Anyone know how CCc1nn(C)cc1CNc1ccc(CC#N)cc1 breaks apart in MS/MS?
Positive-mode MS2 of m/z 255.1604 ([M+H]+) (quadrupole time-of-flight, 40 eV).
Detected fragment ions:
<productMz>68.050 80.050 82.066 83.061 91.055 94.066 95.061 96.082 104.050 105.058 109.076 111.092 116.050 118.065 123.092 145.077</productMz>
<rel>6 3 24 15 5 4 22 3 12 18 11 18 11 5 86 100</rel>
<assignment>"" "C5H6N+" "" "C4H7N2+" "C7H7+" "C6H8N+" "C5H7N2+" "" "C7H6N+" "C7H7N+" "C6H9N2+" "C6H11N2+" "C8H6N+" "C8H8N+" "C7H11N2+" "C9H9N2+"</assignment>
